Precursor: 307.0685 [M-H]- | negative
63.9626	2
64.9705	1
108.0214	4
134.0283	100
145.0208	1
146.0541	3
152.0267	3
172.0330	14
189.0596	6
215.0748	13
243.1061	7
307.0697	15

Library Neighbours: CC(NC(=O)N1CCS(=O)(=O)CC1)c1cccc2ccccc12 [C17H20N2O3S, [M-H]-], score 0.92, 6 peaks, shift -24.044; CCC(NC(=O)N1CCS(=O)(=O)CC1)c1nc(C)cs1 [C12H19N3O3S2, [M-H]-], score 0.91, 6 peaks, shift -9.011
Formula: C10H14F2N4O3S
Fragments: 215.0748 C8H9F2N4O-, 172.0330 C6H4F2N3O-, 134.0283 C4H8NO2S-
Rdbe: 5
Groups: sulfone; urea; pyrazole
Smiles: O=C(Nc1cnn(CC(F)F)c1)N1CCS(=O)(=O)CC1
Instrument: Bruker timsTOF Pro 2
Collision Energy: 20 eV
Ccs: 167.8
